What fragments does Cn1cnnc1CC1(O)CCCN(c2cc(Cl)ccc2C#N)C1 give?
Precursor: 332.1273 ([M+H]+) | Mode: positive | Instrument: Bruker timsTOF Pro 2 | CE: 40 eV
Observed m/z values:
**Dominant (over 30%)** 231.069 [C13H12ClN2+]
**Intermediate (5 to 30%)** 216.046; 98.072 [C4H8N3+]; 150.103 [C8H12N3+]
**Minor (up to 5%)** 165.022 [C8H6ClN2+]; 196.100 [C13H12N2+]; 314.117 [C16H17ClN5+]; 215.041
CCS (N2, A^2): 172.5
